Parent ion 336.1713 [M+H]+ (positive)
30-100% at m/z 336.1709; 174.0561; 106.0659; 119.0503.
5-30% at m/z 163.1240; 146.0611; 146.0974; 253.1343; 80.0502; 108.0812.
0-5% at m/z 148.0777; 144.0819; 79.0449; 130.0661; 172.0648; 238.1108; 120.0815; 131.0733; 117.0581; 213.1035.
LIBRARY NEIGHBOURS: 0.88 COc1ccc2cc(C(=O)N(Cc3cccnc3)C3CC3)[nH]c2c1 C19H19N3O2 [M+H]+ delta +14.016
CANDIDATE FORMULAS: C14H26ClF4NO (+0.4 ppm), C20H21N3O2 (+1.9 ppm), C9H23F2N5O6 (+7.1 ppm); 36 CHNOPSFCl formulas within 10 ppm
FORMULA: C20H21N3O2
FRAGMENTS: 174.0561 C10H8NO2+; 163.1240 C10H15N2+; 148.0777 C9H10NO+; 146.0974 C10H12N+; 146.0611 C9H8NO+; 108.0812 C7H10N+; 106.0659 C7H8N+; 80.0502 C5H6N+
NAME: N-cyclopropyl-6-methoxy-N-[1-(pyridin-3-yl)ethyl]-1H-indole-2-carboxamide
SMILES: COc1ccc2cc(C(=O)N(C3CC3)C(C)c3cccnc3)[nH]c2c1
INSTRUMENT: Bruker timsTOF Pro 2
COLLISION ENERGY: stepped 20/40/60 eV
CCS: 189.9
